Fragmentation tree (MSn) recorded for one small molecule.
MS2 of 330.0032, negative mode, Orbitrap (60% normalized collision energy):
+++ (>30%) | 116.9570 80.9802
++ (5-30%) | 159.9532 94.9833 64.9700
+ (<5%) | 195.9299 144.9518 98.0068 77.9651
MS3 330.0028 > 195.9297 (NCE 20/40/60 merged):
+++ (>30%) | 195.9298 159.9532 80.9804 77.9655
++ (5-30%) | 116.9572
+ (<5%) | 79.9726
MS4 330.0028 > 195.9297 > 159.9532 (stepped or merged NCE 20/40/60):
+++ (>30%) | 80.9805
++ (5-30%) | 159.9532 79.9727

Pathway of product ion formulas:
C13H13ClNO3S2- -(C9H10O)-> C4H3ClNO2S2- -(ClH)-> C4H2NO2S2-
ADDUCT: [M-H]-
FORMULA: C13H14ClNO3S2
SMILES: O=S(=O)(NCC(O)Cc1ccccc1)c1ccc(Cl)s1
